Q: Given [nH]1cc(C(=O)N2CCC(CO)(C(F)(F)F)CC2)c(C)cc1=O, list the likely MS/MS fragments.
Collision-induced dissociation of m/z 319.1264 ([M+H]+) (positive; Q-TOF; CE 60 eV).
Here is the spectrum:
strong (>30%): 80.050 108.045
medium (5-30%): 82.066 92.050 97.045 118.047 136.040 166.084 184.095
weak (<5%): 65.039 77.039 90.034 110.060 118.030 120.045 126.071 138.055 144.082 146.078 164.069
